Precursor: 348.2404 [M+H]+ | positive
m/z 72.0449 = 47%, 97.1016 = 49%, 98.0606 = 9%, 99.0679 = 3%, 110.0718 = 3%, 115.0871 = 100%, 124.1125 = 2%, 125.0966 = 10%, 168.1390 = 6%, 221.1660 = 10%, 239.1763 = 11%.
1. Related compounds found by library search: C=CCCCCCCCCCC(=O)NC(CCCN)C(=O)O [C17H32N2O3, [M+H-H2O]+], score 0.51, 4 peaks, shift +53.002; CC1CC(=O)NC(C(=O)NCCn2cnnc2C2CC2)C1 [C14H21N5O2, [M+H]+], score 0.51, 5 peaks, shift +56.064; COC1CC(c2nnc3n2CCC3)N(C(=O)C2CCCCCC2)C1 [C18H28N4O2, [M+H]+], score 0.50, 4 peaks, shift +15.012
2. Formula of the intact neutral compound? C18H29N5O2
3. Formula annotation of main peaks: 115.0871 C5H11N2O+; 97.1016 C7H13+; 72.0449 C3H6NO+
4. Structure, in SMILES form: CC(NC(=O)CC1CCCCC1)C(=O)NCCn1cnnc1C1CC1
5. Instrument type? Bruker timsTOF Pro 2
6. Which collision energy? 40 eV
7. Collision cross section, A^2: 185.4
